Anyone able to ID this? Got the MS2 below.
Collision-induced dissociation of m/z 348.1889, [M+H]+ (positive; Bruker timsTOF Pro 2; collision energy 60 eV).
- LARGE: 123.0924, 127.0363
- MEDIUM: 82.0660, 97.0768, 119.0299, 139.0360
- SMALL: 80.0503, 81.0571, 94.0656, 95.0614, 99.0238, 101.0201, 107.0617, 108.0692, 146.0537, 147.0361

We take [M+H]+, so the intact neutral weighs 348.1889 - 1.0073 = 347.1816 Da.
The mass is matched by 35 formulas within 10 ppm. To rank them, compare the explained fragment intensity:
C14H21N9O2 -0.6 ppm, 100%
C16H24F3N3O2 -1.3 ppm, 100%
C19H23F2N3O +2.0 ppm, 100%
Equal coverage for C19H23F2N3O and C14H21N9O2 in the MS/MS; the formula we report is C19H23F2N3O (+2.0 ppm, RDBE 9).
Reading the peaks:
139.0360 C8H5F2+, loss of C11H19N3O
127.0363 C7H5F2+, loss of C12H19N3O
97.0768 C5H9N2+, loss of C14H15F2NO
82.0660 C5H8N+, loss of C14H16F2N2O
Structure: Cc1n[nH]c(C)c1C(C)CC(=O)NCC1(c2c(F)cccc2F)CC1 (C19H23F2N3O).
